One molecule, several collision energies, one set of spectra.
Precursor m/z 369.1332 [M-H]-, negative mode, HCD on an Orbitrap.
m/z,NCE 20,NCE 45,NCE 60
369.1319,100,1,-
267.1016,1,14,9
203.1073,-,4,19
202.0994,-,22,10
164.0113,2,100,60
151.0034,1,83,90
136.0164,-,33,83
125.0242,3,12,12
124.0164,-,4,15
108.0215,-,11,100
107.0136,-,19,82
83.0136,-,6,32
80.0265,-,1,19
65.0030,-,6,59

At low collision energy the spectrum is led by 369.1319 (C21H21O6-); at high energy, 108.0215 (C6H4O2-) takes over.
Main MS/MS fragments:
267.1016 C17H15O3-, 203.1073 C13H15O2-, 202.0994 C13H14O2-, 164.0113 C8H4O4-, 151.0034 C7H3O4-, 136.0164 C7H4O3-, 125.0242 C6H5O3-, 124.0164 C6H4O3-
Give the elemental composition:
C21H22O6
Natural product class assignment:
Shikimates and Phenylpropanoids > Isoflavonoids
Suggested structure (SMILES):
COc1cc(C2CC(=O)c3c(O)cc(O)cc3O2)cc(CC=C(C)C)c1O
Which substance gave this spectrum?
5'-Prenylhomoeriodictyol
